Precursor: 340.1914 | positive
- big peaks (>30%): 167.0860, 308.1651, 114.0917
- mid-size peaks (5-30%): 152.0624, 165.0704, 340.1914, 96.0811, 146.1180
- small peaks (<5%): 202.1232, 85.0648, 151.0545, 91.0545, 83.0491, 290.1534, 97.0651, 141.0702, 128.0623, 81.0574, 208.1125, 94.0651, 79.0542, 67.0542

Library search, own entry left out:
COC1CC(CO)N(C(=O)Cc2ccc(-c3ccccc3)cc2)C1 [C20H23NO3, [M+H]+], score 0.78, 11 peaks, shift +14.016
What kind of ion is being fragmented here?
[M+H]+
Possible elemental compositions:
C21H25NO3 (+2.0 ppm), C16H26ClN5O (+4.5 ppm), C12H30N5O2PS (-4.9 ppm), C16H34ClNS2 (+5.9 ppm); 32 CHNOPSFCl formulas within 10 ppm
Elemental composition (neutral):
C21H25NO3
Canonical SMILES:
COC1(CO)CCN(C(=O)C(c2ccccc2)c2ccccc2)CC1
MS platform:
Bruker timsTOF Pro 2
Collision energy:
20/40/60 eV combined
CCS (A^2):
181.1
